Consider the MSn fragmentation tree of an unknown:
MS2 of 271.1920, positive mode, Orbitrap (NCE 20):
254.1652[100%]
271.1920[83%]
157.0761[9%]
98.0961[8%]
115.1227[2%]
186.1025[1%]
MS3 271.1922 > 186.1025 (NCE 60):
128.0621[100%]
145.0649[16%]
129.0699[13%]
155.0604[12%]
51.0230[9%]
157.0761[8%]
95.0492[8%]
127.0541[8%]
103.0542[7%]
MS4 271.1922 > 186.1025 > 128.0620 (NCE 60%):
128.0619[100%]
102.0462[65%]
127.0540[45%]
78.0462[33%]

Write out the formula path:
C16H23N4+ -(C5H11N)-> C11H12N3+
Q: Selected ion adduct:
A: [M+H]+
Q: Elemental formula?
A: C16H22N4
Q: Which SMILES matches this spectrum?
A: CC1CC(N)CCN1Cc1cc(-c2ccccc2)n[nH]1
